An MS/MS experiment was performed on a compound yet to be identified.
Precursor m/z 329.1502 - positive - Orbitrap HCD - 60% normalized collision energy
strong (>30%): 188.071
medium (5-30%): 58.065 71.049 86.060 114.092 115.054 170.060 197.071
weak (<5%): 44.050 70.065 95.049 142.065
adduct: [M+H]+
formula: C18H20N2O4
groups: amide, alcohol, benzene ring, pyridine, morpholine
smiles: c1(C(=O)N2CCOCC2CCO)cc(Oc2ccccc2)ccn1
